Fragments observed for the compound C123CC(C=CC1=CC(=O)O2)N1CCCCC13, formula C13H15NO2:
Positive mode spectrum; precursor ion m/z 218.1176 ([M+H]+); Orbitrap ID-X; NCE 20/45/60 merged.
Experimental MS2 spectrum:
LARGE (> 30 %) | 218.1177	84.0804
MEDIUM (5–30 %) | 82.0648	56.0493
